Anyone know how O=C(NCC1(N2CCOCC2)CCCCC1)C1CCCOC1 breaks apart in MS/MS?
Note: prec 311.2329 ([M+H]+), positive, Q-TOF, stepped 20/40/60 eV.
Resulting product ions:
strong (>30%): 95.0858 224.1651 311.2333
medium (5-30%): 85.0650 88.0757 112.1124 113.0601 130.0866
Collision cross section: 172.1
